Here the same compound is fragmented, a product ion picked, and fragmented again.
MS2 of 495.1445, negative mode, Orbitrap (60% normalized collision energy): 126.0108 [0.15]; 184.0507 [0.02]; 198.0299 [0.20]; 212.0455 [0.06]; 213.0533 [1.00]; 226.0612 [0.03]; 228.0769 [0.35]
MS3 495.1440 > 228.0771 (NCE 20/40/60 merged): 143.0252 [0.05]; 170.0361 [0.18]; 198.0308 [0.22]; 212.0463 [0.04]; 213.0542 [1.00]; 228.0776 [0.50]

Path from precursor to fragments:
C25H24ClN4O5- -(C13H14ClNO3)-> C12H10N3O2-
In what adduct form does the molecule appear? [M+HCOO]-. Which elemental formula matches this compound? C24H23ClN4O3. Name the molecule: N-(3-CHLOROPHENYL)-1-(3-CYANO-6,7-DIMETHOXYQUINOLIN-4-YL)PIPERIDINE-4-CARBOXAMIDE. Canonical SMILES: c1ccc(NC(=O)C2CCN(c3c(C#N)cnc4cc(OC)c(OC)cc34)CC2)cc1Cl.
